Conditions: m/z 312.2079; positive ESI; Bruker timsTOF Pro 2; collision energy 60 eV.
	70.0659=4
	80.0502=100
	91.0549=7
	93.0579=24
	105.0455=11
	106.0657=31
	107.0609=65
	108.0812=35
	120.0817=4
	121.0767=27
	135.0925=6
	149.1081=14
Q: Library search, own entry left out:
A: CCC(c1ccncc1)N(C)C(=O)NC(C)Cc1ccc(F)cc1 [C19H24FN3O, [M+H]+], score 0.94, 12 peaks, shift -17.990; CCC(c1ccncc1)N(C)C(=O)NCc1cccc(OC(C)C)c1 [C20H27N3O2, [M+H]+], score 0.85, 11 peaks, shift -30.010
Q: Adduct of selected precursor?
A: [M+H]+
Q: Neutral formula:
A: C19H25N3O
Q: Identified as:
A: 1-methyl-3-[2-(3-methylphenyl)ethyl]-1-[1-(pyridin-4-yl)propyl]urea
Q: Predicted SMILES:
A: CCC(c1ccncc1)N(C)C(=O)NCCc1cccc(C)c1
